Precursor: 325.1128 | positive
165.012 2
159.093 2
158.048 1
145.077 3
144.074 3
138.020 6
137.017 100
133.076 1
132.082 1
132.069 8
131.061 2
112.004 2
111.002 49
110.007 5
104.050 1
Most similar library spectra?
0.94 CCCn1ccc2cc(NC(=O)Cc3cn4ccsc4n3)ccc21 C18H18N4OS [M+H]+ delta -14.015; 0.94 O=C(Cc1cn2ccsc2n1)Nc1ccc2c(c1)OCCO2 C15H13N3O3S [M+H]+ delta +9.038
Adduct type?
[M+H]+
Monoisotopic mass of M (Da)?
324.1045
Deduce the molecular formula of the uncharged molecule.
C17H16N4OS
Identify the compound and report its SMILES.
CCn1ccc2cc(NC(=O)Cc3cn4ccsc4n3)ccc21
Which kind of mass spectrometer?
Bruker timsTOF Pro 2
Which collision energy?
60 eV
CCS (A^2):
182.4
